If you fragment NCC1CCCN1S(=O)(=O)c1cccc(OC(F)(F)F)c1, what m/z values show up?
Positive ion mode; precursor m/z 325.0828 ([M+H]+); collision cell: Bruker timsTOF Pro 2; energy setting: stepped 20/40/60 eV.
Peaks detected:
short (0-5%): 74.0158 84.0814 [C5H10N+] 123.0359 179.0324. medium (5-30%): 75.0234 [C6H3+] 189.0278 224.9834 [C7H4F3O3S+] 254.0097 [C8H7F3NO3S+]. tall (30-100%): 95.0298 161.0219 [C7H4F3O+] 308.0576 [C12H13F3NO3S+] 325.0835 [C12H16F3N2O3S+].
CCS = 170.8
